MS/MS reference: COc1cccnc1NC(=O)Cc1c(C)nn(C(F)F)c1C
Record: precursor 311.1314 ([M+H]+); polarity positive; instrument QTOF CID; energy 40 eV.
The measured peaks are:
78.0342 ... 0.06 / 98.0404 ... 0.17 / 108.0450 ... 0.08 / 109.0765 ... 0.36
110.0479 ... 0.48 / 125.0714 ... 1.00 / 126.0356 ... 0.03 / 135.0556 ... 0.06
137.0716 ... 0.16 / 139.0670 ... 0.03 / 151.0506 ... 0.05 / 159.0734 ... 0.88
167.0618 ... 0.11 / 187.0694 ... 0.12 / 215.0690 ... 0.10 / 230.0932 ... 0.05
Ion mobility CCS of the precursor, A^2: 165.2
